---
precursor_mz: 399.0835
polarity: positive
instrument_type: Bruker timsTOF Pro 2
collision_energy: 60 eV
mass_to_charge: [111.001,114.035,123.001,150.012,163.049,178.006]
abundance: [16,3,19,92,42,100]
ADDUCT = [M+H]+
NEUTRAL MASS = 398.0757
FORMULA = C17H14ClF3N4O2
FRAGMENTS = 163.049 C6H6F3N2+
SMILES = Cc1onc(-c2ccccc2Cl)c1C(=O)NCc1nccn1CC(F)(F)F
